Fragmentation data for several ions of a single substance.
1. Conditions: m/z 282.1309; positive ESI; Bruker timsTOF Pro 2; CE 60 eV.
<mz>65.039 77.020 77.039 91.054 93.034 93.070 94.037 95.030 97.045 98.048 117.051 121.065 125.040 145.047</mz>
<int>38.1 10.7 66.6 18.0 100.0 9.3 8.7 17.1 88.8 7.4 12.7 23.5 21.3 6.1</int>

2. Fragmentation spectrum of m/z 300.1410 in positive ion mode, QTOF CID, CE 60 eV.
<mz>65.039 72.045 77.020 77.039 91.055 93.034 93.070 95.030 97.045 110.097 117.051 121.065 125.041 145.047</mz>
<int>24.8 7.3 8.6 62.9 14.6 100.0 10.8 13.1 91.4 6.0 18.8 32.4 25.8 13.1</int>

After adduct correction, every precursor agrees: 299.1342 from 282.1309 as [M+H-H2O]+; 299.1337 from 300.1410 as [M+H]+.
Composition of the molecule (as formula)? C15H19F2NO3
Can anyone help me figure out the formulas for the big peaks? from the [M+H]+ precursor, 121.065 C8H9O+; 97.045 C6H6F+; 93.034 C6H5O+; 77.039 C6H5+; 65.039 C5H5+
Resolved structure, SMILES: O=C(O)C1C2CCC(C2)C1NC(=O)C1C2CCC(F)(F)C21
